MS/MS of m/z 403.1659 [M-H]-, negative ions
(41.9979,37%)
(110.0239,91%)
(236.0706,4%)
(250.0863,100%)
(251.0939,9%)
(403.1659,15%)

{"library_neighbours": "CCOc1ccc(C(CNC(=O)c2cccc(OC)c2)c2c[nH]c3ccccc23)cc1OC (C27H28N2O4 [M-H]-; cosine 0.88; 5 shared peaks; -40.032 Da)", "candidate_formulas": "C21H28ClF3O2 (+0.5 ppm), C10H27ClFN10O2P (+0.8 ppm), C24H24N2O4 (-1.1 ppm), C22H23F3N2O2 (+5.0 ppm); 64 CHNOPSFCl formulas within 5 ppm", "formula": "C24H24N2O4", "groups": "amide, methoxy, benzene ring, indole, furan", "smiles": "CCOc1ccc(C(CNC(=O)c2ccco2)c2c[nH]c3ccccc23)cc1OC", "instrument": "Orbitrap ID-X", "collision_energy": "30% (normalized)"}
